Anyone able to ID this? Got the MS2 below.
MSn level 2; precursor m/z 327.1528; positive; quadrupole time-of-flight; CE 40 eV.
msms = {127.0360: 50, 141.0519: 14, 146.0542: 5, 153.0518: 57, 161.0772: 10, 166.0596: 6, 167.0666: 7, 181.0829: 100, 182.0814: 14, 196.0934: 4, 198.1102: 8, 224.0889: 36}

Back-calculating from [M+H]+, 327.1528 - 1.0073 yields a neutral mass of 326.1455 Da.
10 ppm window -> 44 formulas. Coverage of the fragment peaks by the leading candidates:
C11H18N8O4 +1.3 ppm, 100%
C14H17F3N6 -3.5 ppm, 95%
C16H20F2N2O3 +4.1 ppm, 100%
Candidates C16H20F2N2O3 and C11H18N8O4 explain the spectrum equally; C16H20F2N2O3 is correct (+4.1 ppm, RDBE 7).
Given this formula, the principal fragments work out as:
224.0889 C12H12F2NO+, loss of C4H9NO2
198.1102 C11H14F2N+, loss of C5H7NO3
182.0814 C9H12NO3+, loss of C7H9F2N
181.0829 C11H11F2+, loss of C5H10N2O3
153.0518 C9H7F2+, loss of C7H14N2O3
141.0519 C8H7F2+, loss of C8H14N2O3
127.0360 C7H5F2+, loss of C9H16N2O3
Conclusion: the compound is CC(CNC(=O)N1CCC(c2cccc(F)c2F)CC1)C(=O)O, formula C16H20F2N2O3.
